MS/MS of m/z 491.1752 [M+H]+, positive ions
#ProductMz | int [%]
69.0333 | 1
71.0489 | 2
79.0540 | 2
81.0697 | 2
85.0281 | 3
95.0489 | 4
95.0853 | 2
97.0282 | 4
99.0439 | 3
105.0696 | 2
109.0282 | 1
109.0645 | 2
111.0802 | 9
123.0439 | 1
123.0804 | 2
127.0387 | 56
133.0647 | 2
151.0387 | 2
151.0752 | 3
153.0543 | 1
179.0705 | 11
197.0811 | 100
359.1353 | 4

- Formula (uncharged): C21H30O13
- What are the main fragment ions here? 197.0811 C10H13O4+, 179.0705 C10H11O3+, 127.0387 C6H7O3+
- Functional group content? lactone, alcohol, glycoside
- Which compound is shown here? 6'-O-beta-D-Apiofuranosylsweroside
- Top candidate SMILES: C=CC1C(OC2OC(COC3OCC(O)(CO)C3O)C(O)C(O)C2O)OC=C2C(=O)OCCC21
- Most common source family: Caprifoliaceae
- Instrument: Orbitrap ID-X
- Collision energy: NCE 20/30/60 merged
